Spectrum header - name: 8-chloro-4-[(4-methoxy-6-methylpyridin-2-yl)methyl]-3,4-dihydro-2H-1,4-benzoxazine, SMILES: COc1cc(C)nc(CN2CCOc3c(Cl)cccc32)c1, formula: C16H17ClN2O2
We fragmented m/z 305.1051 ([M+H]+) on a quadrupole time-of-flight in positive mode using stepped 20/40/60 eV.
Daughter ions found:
94.066:67 107.074:47 108.082:58 136.077:84 137.084:697 154.006:121 169.030:139 305.107:999
Ion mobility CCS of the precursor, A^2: 170.1
